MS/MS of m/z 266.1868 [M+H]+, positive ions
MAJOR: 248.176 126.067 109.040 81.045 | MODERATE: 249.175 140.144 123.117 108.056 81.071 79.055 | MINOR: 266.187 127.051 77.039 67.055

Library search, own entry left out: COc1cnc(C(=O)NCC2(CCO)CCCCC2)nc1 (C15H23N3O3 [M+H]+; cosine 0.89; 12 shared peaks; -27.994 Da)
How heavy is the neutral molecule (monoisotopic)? 265.1790
Which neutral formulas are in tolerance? C14H23N3O2 (+1.9 ppm), C11H24FN3O3 (-2.4 ppm), C9H24ClN7 (+5.1 ppm); 7 CHNOPSFCl formulas within 10 ppm
Formula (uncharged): C14H23N3O2
Identify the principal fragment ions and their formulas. 126.067 C5H8N3O+; 109.040 C5H5N2O+; 81.045 C4H5N2+
Please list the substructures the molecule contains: amide, alcohol, pyrazole
In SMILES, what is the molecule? CC(CO)(NC(=O)Cc1ccn[nH]1)C1CCCCC1
Putative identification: N-(2-cyclohexyl-1-hydroxypropan-2-yl)-2-(1H-pyrazol-5-yl)acetamide
Which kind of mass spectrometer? Bruker timsTOF Pro 2
Energy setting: 20/40/60 eV combined
Collision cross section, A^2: 163.2
